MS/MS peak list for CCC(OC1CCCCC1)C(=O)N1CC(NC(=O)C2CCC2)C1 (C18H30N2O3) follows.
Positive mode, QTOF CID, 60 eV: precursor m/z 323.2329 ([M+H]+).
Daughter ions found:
74.0602 90 C3H8NO+
83.0858 100 C6H11+
96.0443 48 C5H6NO+
100.0758 56 C5H10NO+
110.0605 48 C6H8NO+
127.0871 59 C6H11N2O+
128.0707 55 C6H10NO2+
137.0714 73 C7H9N2O+
